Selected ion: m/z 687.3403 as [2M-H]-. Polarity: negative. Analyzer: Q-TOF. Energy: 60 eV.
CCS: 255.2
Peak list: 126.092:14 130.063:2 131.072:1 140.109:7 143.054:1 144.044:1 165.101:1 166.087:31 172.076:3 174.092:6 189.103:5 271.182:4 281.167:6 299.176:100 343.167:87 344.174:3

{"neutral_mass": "344.1736", "precursor_ion": "C38H47N4O8-", "fragments": "343.167 C19H23N2O4-, 299.176 C18H23N2O2-, 166.087 C9H12NO2-, 140.109 C8H14NO-, 126.092 C7H12NO-", "formula": "C19H24N2O4", "rdbe": "9", "groups": "carboxylic acid; amide; lactam; benzene ring", "name": "2-[2-(2-oxoazocan-1-yl)acetyl]-1,2,3,4-tetrahydroisoquinoline-8-carboxylic acid", "smiles": "O=C(O)c1cccc2c1CN(C(=O)CN1CCCCCCC1=O)CC2"}
